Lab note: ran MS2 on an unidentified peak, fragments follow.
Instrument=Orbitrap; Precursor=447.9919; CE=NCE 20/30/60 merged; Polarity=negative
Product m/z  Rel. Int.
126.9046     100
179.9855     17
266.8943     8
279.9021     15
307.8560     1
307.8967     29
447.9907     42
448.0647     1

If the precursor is [M-H]-, then M = 447.9919 + 1.0073 = 448.9992 Da.
The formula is C15H17ClIN3O3 (-2.5 ppm, RDBE 8).
Top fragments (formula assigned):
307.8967 C8H4ClINO2-, loss of C7H12N2O
279.9021 C7H4ClINO-, loss of C8H12N2O2
266.8943 C6H3ClINO-, loss of C9H13N2O2
179.9855 C8H3ClNO2-, loss of C7H13IN2O
126.9046 I-, loss of C15H16ClN3O3; iodide
Putative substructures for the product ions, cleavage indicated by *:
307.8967 *C(=O)CNc1cc(I)c(Cl)cc1O
279.9021 *CNc1cc(I)c(Cl)cc1O
266.8943 *Nc1cc(I)c(Cl)cc1O
179.9855 *C(=O)CNc1cc(*)c(Cl)cc1O
The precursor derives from K-Ras(G12C) inhibitor 12 (C15H17ClIN3O3), SMILES C=CC(=O)N1CCN(C(=O)CNc2cc(I)c(Cl)cc2O)CC1.
